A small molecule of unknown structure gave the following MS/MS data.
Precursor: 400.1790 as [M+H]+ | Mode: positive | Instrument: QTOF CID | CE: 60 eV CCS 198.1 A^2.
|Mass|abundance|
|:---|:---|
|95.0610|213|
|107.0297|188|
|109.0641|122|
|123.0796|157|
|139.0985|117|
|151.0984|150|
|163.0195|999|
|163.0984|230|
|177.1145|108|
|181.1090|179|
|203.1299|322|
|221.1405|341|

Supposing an [M+H]+ ion, M works out to 400.1790 - 1.0073 = 399.1717 Da.
Elemental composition C20H22FN5O3 (+2.6 ppm, RDBE 12), picked from 89 formulas within 10 ppm.
Given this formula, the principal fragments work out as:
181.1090 C8H13N4O+, loss of C12H10FNO2
163.0984 C8H11N4+, loss of C12H12FNO3
163.0195 C9H4FO2+, loss of C11H19N5O
107.0297 C7H4F+, loss of C13H19N5O3
Structure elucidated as CN(C)c1cc(N2CC(O)CC2CNC(=O)c2coc3cc(F)ccc23)ncn1; its formula is C20H22FN5O3.
